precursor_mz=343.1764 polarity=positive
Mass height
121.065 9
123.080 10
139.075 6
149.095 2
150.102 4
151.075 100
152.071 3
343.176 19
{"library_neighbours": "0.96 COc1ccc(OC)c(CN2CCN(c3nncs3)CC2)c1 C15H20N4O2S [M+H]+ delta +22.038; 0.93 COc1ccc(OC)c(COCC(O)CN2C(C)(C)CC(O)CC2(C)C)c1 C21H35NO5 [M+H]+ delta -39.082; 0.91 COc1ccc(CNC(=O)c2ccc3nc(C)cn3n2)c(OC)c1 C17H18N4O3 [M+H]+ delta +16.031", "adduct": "[M+H]+", "formula": "C18H22N4O3", "precursor_ion": "C18H23N4O3+", "fragments": "151.075 C9H11O2+, 150.102 C8H12N3+, 139.075 C8H11O2+, 123.080 C8H11O+, 121.065 C8H9O+", "groups": "amide; methoxy; benzene ring; pyrrolidine; pyrimidine", "smiles": "COc1ccc(OC)cc1CNC(=O)c1ccnc(N2CCCC2)n1", "instrument": "Orbitrap ID-X", "collision_energy": "NCE 30"}
